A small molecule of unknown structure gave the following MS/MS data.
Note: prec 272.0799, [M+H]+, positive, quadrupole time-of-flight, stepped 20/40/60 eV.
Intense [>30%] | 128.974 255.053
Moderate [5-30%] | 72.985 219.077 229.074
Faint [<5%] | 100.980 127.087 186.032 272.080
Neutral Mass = 271.0724
Precursor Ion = C11H15ClN3O3+
Fragments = 255.053 C11H12ClN2O3+; 229.074 C10H14ClN2O2+; 219.077 C11H11N2O3+; 186.032 C8H9ClNO2+; 128.974 C5H2ClO2+; 100.980 C4H2ClO+; 72.985 C3H2Cl+
Neutral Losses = H3N (ammonia) to 255.053, CHNO (isocyanic acid) to 229.074
Formula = C11H14ClN3O3
Rdbe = 6
Groups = amide, urea, furan, aryl chloride
Smiles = NC(=O)N1CCCN(C(=O)c2ccc(Cl)o2)CC1
